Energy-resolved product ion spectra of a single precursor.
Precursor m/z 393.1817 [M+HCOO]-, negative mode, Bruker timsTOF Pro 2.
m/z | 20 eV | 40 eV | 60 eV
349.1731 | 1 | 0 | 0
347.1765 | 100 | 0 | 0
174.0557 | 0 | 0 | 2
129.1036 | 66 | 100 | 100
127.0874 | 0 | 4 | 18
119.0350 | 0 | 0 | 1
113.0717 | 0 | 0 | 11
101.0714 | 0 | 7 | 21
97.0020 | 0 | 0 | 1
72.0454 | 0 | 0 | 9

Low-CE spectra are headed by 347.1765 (C14H27N4O4S-); high-CE spectra are headed by 129.1036 (C6H13N2O-).
formula: C14H28N4O4S
smiles: CCNC(=O)CN(CC)C(=O)NCC1CCN(S(C)(=O)=O)CC1
